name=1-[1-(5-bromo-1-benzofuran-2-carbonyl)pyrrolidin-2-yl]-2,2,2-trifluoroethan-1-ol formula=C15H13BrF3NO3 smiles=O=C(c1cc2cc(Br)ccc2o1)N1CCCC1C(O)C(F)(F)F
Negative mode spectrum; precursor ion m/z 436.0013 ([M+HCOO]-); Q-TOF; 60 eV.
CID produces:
78.919 999
194.942 263
194.949 79
263.968 164
291.994 47
